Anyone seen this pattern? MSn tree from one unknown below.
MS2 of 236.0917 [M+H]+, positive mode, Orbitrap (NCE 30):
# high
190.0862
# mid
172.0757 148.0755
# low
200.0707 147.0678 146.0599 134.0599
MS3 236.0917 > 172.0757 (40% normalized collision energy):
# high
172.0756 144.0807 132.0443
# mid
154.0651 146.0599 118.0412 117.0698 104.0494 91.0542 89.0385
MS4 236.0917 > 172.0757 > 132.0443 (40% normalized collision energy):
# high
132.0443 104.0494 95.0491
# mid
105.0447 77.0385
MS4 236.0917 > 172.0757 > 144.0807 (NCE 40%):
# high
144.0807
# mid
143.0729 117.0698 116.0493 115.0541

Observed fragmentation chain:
C12H14NO4+ -(CH4O3)-> C11H10NO+ -(C3H4)-> C8H6NO+
C12H14NO4+ -(CH4O3)-> C11H10NO+ -(CO)-> C10H10N+
Question: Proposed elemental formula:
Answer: C12H13NO4
Question: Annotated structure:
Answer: CC(O)(CN1Cc2ccccc2C1=O)C(=O)O
